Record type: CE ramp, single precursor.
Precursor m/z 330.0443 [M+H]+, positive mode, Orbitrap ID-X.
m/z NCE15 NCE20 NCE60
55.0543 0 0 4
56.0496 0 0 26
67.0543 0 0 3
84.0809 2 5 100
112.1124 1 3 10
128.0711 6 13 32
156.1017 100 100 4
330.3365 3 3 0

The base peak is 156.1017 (C8H14NO2+) when the collision energy is low and 84.0809 (C5H10N+) when it is high.
Question: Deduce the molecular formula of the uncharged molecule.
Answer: C12H16BrN3O3
Question: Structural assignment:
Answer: CCOC(=O)N1CCCC(Oc2ncc(Br)cn2)C1
